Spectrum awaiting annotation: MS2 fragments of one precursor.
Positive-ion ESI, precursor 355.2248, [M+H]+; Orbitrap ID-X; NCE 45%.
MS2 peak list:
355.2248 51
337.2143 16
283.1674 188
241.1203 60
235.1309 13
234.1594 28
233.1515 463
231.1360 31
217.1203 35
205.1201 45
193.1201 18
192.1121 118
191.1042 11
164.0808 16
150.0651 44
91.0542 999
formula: C19H26N6O
name: Ca2+ channel agonist 1
smiles: CCCn1cnc2c(NCc3ccccc3)nc(NC(CC)CO)nc21
